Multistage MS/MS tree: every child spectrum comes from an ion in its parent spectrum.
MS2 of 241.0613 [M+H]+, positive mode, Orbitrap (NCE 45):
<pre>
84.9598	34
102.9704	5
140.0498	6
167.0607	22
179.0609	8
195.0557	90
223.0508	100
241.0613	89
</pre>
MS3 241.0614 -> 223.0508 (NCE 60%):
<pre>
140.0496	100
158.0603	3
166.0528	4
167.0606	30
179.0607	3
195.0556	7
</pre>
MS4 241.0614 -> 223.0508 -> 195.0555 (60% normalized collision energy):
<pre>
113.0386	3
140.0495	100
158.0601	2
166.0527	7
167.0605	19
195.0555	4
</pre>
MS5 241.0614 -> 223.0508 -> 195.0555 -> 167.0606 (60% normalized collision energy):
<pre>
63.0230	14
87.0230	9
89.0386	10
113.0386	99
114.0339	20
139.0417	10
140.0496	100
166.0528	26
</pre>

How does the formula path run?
C13H9N2O3+ -(H2O)-> C13H7N2O2+ -(CO)-> C12H7N2O+ -(CO)-> C11H7N2+
FORMULA	C13H8N2O3
NAME	1,4-DPCA
SMILES	O=C(O)c1c[nH]c2c(ccc3cccnc32)c1=O
